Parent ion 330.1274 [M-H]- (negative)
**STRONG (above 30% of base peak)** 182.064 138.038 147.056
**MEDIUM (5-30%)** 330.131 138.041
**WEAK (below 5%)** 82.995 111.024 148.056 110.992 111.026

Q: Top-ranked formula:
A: C17H21N3O2S
Q: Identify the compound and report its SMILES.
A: CC1CN(C(=O)NC(C)c2ccncc2)CC(c2ccsc2)O1
Q: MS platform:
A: Bruker timsTOF Pro 2
Q: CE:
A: 20 eV
Q: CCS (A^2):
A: 184.0
